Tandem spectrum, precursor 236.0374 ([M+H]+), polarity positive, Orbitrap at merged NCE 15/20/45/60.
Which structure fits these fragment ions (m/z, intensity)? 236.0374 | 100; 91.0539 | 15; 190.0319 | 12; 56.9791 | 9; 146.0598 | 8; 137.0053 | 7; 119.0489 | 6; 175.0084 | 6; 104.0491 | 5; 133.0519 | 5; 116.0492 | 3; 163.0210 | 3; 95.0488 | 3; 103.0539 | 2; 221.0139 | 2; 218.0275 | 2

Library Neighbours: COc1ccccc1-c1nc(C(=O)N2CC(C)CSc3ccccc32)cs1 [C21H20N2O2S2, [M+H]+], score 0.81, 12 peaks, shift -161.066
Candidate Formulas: C11H9NO3S (-0.8 ppm), C9H3F2N5O (-1.9 ppm), C8H7F2NO5 (+3.8 ppm), C6H9F4NO2S (+4.7 ppm), C11H7ClFN3 (-4.8 ppm); 10 CHNOPSFCl formulas within 5 ppm
Formula: C11H9NO3S
Groups: carboxylic acid, methoxy, benzene ring, thiazole
Smiles: COc1ccccc1-c1nc(C(=O)O)cs1
